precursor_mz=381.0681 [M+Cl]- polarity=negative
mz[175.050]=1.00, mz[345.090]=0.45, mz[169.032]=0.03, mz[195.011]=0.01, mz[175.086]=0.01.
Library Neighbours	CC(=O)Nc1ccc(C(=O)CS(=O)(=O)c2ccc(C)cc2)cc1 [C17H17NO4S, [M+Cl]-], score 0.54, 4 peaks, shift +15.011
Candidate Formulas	C17H18N2O4S (-0.1 ppm), C12H18F4N2O3S (+3.7 ppm), C18H19FN2S2 (+3.8 ppm), C20H17F3S (-4.6 ppm); 51 CHNOPSFCl formulas within 5 ppm
Formula	C17H18N2O4S
Fragments	345.090 C17H17N2O4S-
Neutral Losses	ClH (hydrogen chloride) to 345.090
Name	N-[3-(acetylamino)phenyl]-2-(benzylsulfonyl)acetamide
Smiles	CC(=O)Nc1cccc(NC(=O)CS(=O)(=O)Cc2ccccc2)c1
Instrument	Orbitrap ID-X
Collision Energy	NCE 20
